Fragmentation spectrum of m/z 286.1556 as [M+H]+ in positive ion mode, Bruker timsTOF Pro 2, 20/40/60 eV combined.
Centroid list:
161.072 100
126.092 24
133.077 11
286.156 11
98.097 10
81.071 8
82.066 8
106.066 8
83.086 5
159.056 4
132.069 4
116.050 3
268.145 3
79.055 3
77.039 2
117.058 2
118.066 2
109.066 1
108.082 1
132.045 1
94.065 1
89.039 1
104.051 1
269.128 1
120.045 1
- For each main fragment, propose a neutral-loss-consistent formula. 161.072 C9H9N2O+; 133.077 C8H9N2+; 126.092 C7H12NO+; 106.066 C7H8N+; 98.097 C6H12N+; 83.086 C6H11+; 82.066 C5H8N+; 81.071 C6H9+
- Proposed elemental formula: C16H19N3O2
- Does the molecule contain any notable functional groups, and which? amide, primary amine, benzene ring
- Structural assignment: NC1CCCCC1C(=O)Nc1ccc(-c2cnco2)cc1
